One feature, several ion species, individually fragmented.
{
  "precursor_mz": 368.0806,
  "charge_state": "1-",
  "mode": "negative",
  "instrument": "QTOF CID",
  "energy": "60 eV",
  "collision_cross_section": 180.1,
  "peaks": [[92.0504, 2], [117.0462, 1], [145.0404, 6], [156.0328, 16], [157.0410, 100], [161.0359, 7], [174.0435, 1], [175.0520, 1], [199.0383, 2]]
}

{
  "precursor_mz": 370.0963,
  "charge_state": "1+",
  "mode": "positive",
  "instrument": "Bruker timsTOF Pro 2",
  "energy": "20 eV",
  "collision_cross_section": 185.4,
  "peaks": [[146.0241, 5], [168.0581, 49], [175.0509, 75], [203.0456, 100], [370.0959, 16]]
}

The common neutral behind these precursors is 369.0879 from 368.0806 as [M-H]-, 369.0890 from 370.0963 as [M+H]+.
Formula	C19H16ClN3O3
Fragments	from the [M+H]+ precursor, 203.0456 C10H7N2O3+; 175.0509 C9H7N2O2+; 168.0581 C9H11ClN+; 146.0241 C8H4NO2+
Smiles	O=C(Cn1c(=O)[nH]c2ccccc2c1=O)N1CCc2ccc(Cl)cc2C1
Name	3-[2-(7-chloro-1,2,3,4-tetrahydroisoquinolin-2-yl)-2-oxoethyl]-1,2,3,4-tetrahydroquinazoline-2,4-dione
